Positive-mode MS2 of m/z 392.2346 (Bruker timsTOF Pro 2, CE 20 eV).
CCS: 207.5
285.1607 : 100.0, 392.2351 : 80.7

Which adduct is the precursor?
[M+H]+
Formula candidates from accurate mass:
C18H35Cl2N5 (+1.0 ppm), C24H29N3O2 (+3.4 ppm), C18H31F6NO (-9.4 ppm); 46 CHNOPSFCl formulas within 10 ppm
From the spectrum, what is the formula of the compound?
C24H29N3O2
Write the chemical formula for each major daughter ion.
285.1607 C17H21N2O2+
Structure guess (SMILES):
CN(CC1CCCN1C(=O)c1ccc(CN2CCCC2=O)cc1)c1ccccc1
